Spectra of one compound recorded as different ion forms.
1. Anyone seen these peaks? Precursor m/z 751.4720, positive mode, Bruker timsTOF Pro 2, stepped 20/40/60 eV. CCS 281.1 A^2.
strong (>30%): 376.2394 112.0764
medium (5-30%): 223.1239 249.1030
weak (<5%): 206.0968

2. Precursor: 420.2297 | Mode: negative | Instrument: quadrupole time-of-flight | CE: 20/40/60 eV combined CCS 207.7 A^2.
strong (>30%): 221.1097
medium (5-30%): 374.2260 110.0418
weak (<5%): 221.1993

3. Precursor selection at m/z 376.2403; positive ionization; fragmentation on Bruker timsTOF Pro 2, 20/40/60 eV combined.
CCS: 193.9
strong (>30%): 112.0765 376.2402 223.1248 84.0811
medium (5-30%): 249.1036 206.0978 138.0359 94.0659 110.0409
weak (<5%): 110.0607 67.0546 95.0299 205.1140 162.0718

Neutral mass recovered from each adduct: 375.2324 from 751.4720 as [2M+H]+; 375.2315 from 420.2297 as [M+HCOO]-; 375.2330 from 376.2403 as [M+H]+.
1. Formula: C21H30FN3O2
2. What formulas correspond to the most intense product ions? from the [2M+H]+ precursor, 376.2394 C21H31FN3O2+, 249.1030 C13H14FN2O2+, 223.1239 C12H16FN2O+, 112.0764 C6H10NO+
3. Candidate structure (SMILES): CC1CCC(CNC(=O)N2CCC(C(=O)Nc3cccc(F)c3)CC2)CC1
4. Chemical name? N4-(3-fluorophenyl)-N1-[(4-methylcyclohexyl)methyl]piperidine-1,4-dicarboxamide
